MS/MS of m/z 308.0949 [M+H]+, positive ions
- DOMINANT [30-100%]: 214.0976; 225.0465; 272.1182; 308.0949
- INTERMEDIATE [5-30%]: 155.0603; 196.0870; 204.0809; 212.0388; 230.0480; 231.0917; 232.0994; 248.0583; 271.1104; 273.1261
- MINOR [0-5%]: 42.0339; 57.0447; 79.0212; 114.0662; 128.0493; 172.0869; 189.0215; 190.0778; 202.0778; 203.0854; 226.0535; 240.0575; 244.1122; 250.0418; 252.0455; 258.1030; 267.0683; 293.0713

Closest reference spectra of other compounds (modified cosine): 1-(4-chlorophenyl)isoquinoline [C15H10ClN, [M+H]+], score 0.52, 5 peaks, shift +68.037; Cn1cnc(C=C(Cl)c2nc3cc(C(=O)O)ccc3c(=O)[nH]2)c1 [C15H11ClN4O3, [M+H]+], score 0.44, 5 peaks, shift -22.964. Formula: C18H14ClN3. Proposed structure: c1(C)nnc2n1-c1ccccc1C(c1ccc(Cl)cc1)=CC2. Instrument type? Orbitrap ID-X. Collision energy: NCE 45%.
